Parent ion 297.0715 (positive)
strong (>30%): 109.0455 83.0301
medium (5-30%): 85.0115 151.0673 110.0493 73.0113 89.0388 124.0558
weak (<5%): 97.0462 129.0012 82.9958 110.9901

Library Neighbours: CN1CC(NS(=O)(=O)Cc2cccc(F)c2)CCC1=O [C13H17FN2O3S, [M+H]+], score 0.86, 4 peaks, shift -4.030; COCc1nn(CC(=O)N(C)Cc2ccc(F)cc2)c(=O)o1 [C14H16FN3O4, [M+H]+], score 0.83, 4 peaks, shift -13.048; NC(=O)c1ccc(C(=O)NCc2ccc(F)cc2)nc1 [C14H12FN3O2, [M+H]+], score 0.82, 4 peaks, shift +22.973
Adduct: [M+H]+
Neutral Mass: 296.0631
Candidate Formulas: C13H13FN2O3S (+3.8 ppm), C12H15ClF2O4 (+5.2 ppm), C11H15F2O5P (+5.8 ppm), C7H13ClF4N4O2 (-7.1 ppm), C14H14FO4P (+9.6 ppm); 66 CHNOPSFCl formulas within 10 ppm
Formula: C13H13FN2O3S
Diagnostic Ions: 109.0455 = fluorobenzyl
Smiles: Cc1cc(-c2noc(C3CCS(=O)(=O)C3)n2)ccc1F
Instrument: Bruker timsTOF Pro 2
Collision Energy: 60 eV
Ccs: 166.8
